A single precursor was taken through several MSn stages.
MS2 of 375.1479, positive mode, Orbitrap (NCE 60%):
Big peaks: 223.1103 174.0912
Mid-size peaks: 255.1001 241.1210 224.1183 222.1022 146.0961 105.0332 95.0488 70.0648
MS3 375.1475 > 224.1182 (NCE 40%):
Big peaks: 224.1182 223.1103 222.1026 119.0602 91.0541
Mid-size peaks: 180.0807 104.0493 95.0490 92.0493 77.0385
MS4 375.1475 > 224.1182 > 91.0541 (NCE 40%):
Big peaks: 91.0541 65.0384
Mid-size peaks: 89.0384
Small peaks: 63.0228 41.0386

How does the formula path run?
C18H23N4O3S+ -(C4H9NO3S)-> C14H14N3+
{"adduct": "[M+H]+", "formula": "C18H22N4O3S", "smiles": "Cc1c(NC(=O)c2ccc(S(=O)(=O)N3CCCC3)cc2)n[nH]c1C1CC1"}
